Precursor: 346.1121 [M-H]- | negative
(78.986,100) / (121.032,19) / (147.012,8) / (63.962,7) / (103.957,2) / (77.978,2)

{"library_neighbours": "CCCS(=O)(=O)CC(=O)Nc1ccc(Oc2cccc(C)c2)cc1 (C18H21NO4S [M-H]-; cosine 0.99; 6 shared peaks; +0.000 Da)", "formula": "C18H21NO4S", "rdbe": "9", "smiles": "CCCS(=O)(=O)CC(=O)Nc1ccc(Oc2ccc(C)cc2)cc1", "name": "N-[4-(4-methylphenoxy)phenyl]-2-(propane-1-sulfonyl)acetamide", "instrument": "Bruker timsTOF Pro 2", "collision_energy": "40 eV", "ccs": "201.4"}
